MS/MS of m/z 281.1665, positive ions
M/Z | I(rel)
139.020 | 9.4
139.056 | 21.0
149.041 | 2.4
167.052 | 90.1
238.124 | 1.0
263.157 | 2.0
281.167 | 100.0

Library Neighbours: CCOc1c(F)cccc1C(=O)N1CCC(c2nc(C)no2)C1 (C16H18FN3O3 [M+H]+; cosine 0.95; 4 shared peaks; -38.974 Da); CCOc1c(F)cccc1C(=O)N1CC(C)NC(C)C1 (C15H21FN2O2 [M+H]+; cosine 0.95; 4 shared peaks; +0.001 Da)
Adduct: [M+H]+
Formula: C15H21FN2O2
Fragments: 167.052 C9H8FO2+; 139.056 C8H8FO+; 139.020 C7H4FO2+
Smiles: CCOc1c(F)cccc1C(=O)N1CCC(CNC)C1
Instrument: Bruker timsTOF Pro 2
Collision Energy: 20 eV
Ccs: 160.2
